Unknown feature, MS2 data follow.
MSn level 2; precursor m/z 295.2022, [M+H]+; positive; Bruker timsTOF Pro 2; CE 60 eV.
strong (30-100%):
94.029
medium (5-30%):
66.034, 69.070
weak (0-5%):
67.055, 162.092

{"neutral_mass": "294.1943", "precursor_ion": "C16H27N2O3+", "fragments": "94.029 C5H4NO+, 69.070 C5H9+, 66.034 C4H4N+", "formula": "C16H26N2O3", "rdbe": "5", "groups": "amide, alcohol", "smiles": "CN(CC(C)(CO)CO)C(=O)c1cccn1C1CCCC1"}
